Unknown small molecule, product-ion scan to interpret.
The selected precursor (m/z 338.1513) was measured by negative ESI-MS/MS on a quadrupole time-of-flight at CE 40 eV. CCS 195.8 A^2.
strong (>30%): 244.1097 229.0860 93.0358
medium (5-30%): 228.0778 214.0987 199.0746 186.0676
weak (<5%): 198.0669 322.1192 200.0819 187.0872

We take [M-H]-, so the intact neutral weighs 338.1513 + 1.0073 = 339.1586 Da.
Elemental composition C19H21N3O3 (+0.8 ppm, RDBE 11), picked from 45 formulas within 10 ppm.
Annotated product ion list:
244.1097 C13H14N3O2-, loss of C6H6O
228.0778 C12H10N3O2-, loss of C7H10O
214.0987 C12H12N3O-, loss of C7H8O2
186.0676 C10H8N3O-, loss of C9H12O2
93.0358 C6H5O-, loss of C13H15N3O2
Rough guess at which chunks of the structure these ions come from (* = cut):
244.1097 *CC(C)NC(=O)c1ccc2c(c1)NC(=O)CN2C
93.0358 *Oc1ccccc1
Formula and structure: C19H21N3O3; CC(COc1ccccc1)NC(=O)c1ccc2c(c1)NC(=O)CN2C
